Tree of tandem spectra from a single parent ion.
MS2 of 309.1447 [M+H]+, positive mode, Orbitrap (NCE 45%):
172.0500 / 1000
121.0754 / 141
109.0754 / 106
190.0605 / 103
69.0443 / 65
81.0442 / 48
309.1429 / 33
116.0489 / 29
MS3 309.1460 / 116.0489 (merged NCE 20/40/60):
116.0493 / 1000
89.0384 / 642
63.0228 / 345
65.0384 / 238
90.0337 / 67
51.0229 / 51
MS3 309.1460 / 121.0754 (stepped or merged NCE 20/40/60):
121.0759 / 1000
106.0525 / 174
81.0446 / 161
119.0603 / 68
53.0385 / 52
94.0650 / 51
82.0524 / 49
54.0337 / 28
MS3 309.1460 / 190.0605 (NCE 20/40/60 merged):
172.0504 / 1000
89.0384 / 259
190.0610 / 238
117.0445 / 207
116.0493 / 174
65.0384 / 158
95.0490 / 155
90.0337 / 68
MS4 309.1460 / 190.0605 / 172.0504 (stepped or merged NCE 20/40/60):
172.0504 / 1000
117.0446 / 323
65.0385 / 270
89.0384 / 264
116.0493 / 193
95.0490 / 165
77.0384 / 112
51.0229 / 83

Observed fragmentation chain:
C16H17N6O+, minus C9H8N4O gives C7H9N2+
1. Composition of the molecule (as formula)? C16H16N6O
2. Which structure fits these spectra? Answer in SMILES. O=C(c1cnn(-c2ccccc2)n1)N1CC(Cn2ccnc2)C1
